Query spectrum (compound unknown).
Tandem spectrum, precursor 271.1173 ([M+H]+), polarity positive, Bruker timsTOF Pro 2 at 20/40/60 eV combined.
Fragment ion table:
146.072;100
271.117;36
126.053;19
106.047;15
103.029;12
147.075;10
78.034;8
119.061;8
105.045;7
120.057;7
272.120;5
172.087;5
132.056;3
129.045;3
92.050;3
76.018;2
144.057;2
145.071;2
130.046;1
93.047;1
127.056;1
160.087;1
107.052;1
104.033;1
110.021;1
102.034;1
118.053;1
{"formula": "C12H13F3N4", "smiles": "N#Cc1cccnc1N1CCN(CC(F)(F)F)CC1"}
